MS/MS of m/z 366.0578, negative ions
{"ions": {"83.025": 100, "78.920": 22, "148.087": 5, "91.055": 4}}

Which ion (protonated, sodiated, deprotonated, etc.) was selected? [M-H]-. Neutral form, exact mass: 367.0644. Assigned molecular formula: C14H18BrN5O2. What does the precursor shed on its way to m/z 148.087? C6H7BrN2O2. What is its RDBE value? 8. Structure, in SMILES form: CCc1n[nH]c(C(=O)NC(C)(c2noc(C)n2)C2CC2)c1Br. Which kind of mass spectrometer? Bruker timsTOF Pro 2. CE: 60 eV. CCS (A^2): 183.7.
